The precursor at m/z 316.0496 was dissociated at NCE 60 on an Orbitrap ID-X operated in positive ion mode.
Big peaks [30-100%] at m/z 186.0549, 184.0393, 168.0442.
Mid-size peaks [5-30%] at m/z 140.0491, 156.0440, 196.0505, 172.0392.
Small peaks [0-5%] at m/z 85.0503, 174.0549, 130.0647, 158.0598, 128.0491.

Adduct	[M+H]+
Fragments	168.0442 C11H6NO+, 85.0503 C2H5N4+
Formula	C13H9N5O3S
Rdbe	12
Smiles	O=C1Nc2ccc(S(=O)(=O)Nc3ncn[nH]3)c3cccc1c23
